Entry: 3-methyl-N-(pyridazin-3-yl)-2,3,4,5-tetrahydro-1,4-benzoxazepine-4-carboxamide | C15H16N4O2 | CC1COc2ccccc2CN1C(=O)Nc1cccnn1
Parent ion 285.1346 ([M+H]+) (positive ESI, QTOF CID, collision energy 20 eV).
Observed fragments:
91.0548;3,107.0497;19,119.0861;5,122.0355;42,147.0810;75,164.1077;80,179.0934;23,190.0870;100,285.1353;95
Ion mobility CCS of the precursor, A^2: 162.4
